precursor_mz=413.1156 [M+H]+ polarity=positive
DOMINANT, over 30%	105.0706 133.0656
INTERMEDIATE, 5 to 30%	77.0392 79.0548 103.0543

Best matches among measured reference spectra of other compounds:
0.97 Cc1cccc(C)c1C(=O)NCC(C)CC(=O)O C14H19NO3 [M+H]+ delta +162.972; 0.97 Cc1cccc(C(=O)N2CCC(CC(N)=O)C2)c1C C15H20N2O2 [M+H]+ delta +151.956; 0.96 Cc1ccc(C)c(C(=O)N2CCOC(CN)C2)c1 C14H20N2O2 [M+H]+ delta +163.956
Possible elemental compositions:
C19H22F2N2O2S2 (-1.8 ppm), C21H20N2O5S (-2.4 ppm), C10H21F4N6O3PS (+3.3 ppm), C18H17N6O4P (+8.3 ppm), C20H23Cl2FN2O2 (-9.1 ppm); 238 CHNOPSFCl formulas within 10 ppm
Formula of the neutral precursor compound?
C21H20N2O5S
Marker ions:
77.0392 = phenyl
Identify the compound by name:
N-(3,4-dihydro-2H-1-benzopyran-4-yl)-3-{[(furan-2-yl)methyl]sulfamoyl}benzamide
SMILES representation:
O=C(NC1CCOc2ccccc21)c1cccc(S(=O)(=O)NCc2ccco2)c1
MS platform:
Bruker timsTOF Pro 2
Energy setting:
60 eV
Collision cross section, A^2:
194.3
